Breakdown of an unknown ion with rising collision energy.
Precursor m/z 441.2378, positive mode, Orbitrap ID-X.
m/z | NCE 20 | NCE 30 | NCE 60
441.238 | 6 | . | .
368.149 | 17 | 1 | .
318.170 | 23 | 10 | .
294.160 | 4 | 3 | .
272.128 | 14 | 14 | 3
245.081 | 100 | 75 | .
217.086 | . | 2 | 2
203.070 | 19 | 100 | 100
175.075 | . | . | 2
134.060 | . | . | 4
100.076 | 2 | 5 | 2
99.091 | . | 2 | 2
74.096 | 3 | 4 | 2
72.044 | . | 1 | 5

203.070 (C12H11O3+) becomes the base peak at high energy, while 245.081 (C14H13O4+) holds that role at low energy.
Question: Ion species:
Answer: [M+H]+
Question: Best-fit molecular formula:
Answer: C25H32N2O5
Question: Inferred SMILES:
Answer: CCN(CC)C(=O)C1CCC(=O)N(c2ccc(OC)cc2)C1c1ccc(OC)c(OC)c1
Question: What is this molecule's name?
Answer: 2-(3,4-dimethoxyphenyl)-N,N-diethyl-1-(4-methoxyphenyl)-6-oxopiperidine-3-carboxamide
